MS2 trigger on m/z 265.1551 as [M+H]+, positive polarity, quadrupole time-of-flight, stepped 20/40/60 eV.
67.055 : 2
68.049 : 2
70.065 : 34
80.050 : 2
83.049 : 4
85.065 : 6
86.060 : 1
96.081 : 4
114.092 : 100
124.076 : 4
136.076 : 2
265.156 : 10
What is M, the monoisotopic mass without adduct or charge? 264.1474. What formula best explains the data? C14H20N2O3. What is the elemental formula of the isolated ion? C14H21N2O3+. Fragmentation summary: 124.076 C7H10NO+, 114.092 C6H12NO+, 96.081 C6H10N+, 85.065 C5H9O+, 83.049 C5H7O+, 70.065 C4H8N+. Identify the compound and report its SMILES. COc1cccc(NC(=O)CNCC2CCCO2)c1.
